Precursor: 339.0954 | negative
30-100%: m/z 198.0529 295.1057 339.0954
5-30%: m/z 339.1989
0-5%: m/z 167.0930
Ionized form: [M-H]-. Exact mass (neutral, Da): 340.1035. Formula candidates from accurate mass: C14H20N4O2S2 (-0.3 ppm), C16H15F3N2O3 (-2.4 ppm), C9H15F3N8OS (-4.4 ppm); 45 CHNOPSFCl formulas within 5 ppm. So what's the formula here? C16H15F3N2O3. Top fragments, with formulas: 295.1057 C15H14F3N2O-; 198.0529 C10H7F3N-. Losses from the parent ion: CO2 (carbon dioxide) to 295.1057. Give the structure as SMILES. Cn1c(C(=O)N2CCC(C(=O)O)C2)cc2cc(C(F)(F)F)ccc21. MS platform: Orbitrap ID-X. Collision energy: 20% (normalized).
